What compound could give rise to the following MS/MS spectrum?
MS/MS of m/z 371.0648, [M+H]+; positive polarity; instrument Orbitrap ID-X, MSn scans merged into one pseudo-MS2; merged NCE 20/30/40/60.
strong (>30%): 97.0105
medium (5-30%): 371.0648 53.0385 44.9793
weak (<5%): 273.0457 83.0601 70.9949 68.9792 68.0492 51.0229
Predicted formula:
C16H19ClN2O2S2
Detected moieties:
tertiary amine; sulfonamide; benzene ring; pyrrolidine; thiophene; aryl chloride
Q: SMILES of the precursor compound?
Cc1ccc(Cl)cc1S(=O)(=O)NC1CCN(Cc2ccsc2)C1
